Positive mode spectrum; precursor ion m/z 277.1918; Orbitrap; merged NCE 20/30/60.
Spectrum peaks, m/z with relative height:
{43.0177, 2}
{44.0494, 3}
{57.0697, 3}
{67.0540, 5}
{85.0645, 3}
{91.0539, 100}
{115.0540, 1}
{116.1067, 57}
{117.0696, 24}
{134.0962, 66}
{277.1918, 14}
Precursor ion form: [M+H]+. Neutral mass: 276.1838. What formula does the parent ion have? C16H25N2O2+. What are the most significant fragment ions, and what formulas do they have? 134.0962 C9H12N+, 116.1067 C6H14NO+, 91.0539 C7H7+. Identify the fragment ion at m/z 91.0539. C7H7+. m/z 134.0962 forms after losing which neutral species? C7H13NO2. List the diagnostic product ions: 91.0539 = benzyl/tropylium, 57.0697 = butyl cation. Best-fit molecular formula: C16H24N2O2. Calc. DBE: 6. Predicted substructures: amide; primary amine; benzene ring. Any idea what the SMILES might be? C1COCCC1N(C)C(=O)C(N)CCc1ccccc1.
